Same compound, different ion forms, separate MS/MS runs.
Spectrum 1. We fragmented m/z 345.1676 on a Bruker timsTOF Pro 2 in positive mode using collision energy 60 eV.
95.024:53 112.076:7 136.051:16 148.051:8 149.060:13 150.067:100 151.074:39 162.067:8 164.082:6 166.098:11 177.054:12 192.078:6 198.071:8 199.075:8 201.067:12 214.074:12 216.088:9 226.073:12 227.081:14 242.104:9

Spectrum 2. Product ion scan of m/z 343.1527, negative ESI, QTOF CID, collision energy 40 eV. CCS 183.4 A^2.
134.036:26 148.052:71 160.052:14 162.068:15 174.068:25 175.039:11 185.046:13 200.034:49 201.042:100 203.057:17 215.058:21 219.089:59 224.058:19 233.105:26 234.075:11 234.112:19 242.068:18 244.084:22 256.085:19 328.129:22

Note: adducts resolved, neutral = 344.1603 from 345.1676 as [M+H]+; 344.1600 from 343.1527 as [M-H]-.
formula	C16H20N6O3
fragments	from the [M+H]+ precursor, 214.074 C10H8N5O+; 201.067 C11H9N2O2+; 150.067 C7H8N3O+; 136.051 C6H6N3O+; 95.024 C4H3N2O+
smiles	C(=O)(Nc1ccc(OC)nc1N1CCN(C(C)=O)CC1)c1cc[nH]n1
